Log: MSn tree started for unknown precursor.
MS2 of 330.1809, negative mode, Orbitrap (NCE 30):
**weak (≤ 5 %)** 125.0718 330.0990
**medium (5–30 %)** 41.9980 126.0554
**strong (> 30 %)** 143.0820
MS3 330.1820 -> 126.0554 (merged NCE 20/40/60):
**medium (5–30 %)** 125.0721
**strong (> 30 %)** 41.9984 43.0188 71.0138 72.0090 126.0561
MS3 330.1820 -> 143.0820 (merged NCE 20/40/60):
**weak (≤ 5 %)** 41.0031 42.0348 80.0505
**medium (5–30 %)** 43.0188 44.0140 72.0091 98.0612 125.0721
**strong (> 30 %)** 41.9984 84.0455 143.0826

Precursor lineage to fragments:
C18H24N3O3- -(C12H16N2O)-> C6H8NO2-
C18H24N3O3- -(C12H13NO)-> C6H11N2O2-
Anyone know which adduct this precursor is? [M-H]-
So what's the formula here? C18H25N3O3
Any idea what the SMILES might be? Cc1ccc2c(c1)C(NC(=O)NCC1CCC(C(N)=O)O1)C(C)C2
